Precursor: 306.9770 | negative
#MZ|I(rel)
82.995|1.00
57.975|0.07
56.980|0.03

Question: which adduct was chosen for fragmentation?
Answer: [M-H]-
Question: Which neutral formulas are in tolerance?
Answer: C13H9ClN2OS2 (-0.7 ppm), C7H8ClF3N2O4S (-0.9 ppm), C8H9ClF4N2S2 (+3.6 ppm), C14H10ClO2PS (+4.9 ppm); 40 CHNOPSFCl formulas within 5 ppm
Question: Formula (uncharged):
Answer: C13H9ClN2OS2
Question: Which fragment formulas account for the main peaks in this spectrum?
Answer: 82.995 C4H3S-
Question: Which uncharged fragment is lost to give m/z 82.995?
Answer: C9H5ClN2OS
Question: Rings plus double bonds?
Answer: 10
Question: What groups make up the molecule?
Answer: amide, benzene ring, thiophene, thiazole, aryl chloride
Question: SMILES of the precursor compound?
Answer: Cc1cc(Cl)cc2sc(NC(=O)c3cccs3)nc12
Question: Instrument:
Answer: Orbitrap ID-X
Question: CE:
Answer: NCE 60%
